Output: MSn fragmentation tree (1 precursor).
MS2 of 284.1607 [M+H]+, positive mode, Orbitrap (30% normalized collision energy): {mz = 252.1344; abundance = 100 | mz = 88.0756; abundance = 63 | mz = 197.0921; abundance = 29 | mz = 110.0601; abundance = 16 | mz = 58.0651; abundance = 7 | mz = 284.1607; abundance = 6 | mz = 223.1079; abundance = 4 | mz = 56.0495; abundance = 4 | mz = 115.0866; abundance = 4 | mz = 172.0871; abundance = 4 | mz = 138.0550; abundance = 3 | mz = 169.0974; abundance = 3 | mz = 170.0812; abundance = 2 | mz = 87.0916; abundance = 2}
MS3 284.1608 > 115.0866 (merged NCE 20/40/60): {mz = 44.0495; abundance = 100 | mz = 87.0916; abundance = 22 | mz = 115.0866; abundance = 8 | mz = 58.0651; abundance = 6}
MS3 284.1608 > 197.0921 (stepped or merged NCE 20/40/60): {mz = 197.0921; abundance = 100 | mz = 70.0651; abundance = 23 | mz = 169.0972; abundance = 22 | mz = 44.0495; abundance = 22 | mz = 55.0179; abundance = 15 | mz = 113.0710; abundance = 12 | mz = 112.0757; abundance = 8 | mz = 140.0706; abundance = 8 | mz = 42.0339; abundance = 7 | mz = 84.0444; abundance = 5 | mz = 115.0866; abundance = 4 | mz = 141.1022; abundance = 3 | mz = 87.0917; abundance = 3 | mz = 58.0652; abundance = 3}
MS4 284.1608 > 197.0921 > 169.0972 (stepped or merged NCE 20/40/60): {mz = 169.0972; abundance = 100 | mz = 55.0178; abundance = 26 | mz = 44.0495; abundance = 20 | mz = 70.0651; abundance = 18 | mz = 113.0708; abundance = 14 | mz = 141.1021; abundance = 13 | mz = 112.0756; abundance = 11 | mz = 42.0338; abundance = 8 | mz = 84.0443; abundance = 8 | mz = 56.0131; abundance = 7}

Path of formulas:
C13H22N3O4+ -(C8H11NO3)-> C5H11N2O+
C13H22N3O4+ -(C4H9NO)-> C9H13N2O3+ -(CO)-> C8H13N2O2+
formula	C13H21N3O4
smiles	COCCN1CC(C(=O)N2CCCNC(=O)C2)CC1=O
